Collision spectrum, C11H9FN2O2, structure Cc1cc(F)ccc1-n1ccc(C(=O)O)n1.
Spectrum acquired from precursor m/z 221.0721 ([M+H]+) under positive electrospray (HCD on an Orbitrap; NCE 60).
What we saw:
Small peaks, below 5% at m/z 108.037 [C7H5F+] 155.060 [C10H7N2+].
Mid-size peaks, 5-30% at m/z 109.045 [C7H6F+] 121.045 128.049 133.032 135.048 146.040 [C9H5FN+] 173.051 [C10H6FN2+] 221.072 [C11H10FN2O2+].
Big peaks, above 30% of base peak at m/z 148.055 160.043 [C9H5FN2+].
